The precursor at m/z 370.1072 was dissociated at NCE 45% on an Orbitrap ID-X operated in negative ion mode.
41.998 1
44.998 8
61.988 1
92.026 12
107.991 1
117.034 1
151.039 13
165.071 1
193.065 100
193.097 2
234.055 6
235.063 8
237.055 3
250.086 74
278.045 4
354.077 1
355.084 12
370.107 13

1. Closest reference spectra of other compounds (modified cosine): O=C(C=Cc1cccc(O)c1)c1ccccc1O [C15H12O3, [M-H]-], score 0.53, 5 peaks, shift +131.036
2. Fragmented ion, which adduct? [M-H]-
3. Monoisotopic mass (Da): 371.1158
4. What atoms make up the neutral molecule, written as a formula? C23H17NO4
5. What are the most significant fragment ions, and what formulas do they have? 355.084 C22H13NO4-, 250.086 C16H12NO2-, 235.063 C15H9NO2-, 193.065 C14H9O-, 92.026 C6H4O-
6. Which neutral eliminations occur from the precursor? CH3 (a methyl radical) to 355.084
7. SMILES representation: COc1cccc(C(=O)Nc2oc3ccccc3c(=O)c2-c2ccccc2)c1
8. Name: 3-methoxy-N-(4-oxo-3-phenyl-4H-chromen-2-yl)benzamide
